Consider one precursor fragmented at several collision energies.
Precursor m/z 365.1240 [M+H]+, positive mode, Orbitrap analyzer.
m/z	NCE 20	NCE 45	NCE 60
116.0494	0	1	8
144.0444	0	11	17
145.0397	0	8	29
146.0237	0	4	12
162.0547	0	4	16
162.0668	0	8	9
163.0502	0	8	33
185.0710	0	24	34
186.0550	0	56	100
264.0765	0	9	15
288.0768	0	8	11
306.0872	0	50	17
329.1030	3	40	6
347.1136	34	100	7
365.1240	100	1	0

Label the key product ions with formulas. 347.1136 C19H15N4O3+, 329.1030 C19H13N4O2+, 288.0768 C17H10N3O2+. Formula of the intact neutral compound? C19H16N4O4. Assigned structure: Cc1cc(Nc2ccccc2C(=O)O)nc(Nc2ccc(C(=O)O)cc2)n1. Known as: Bisanilinopyrimidine, 3k.
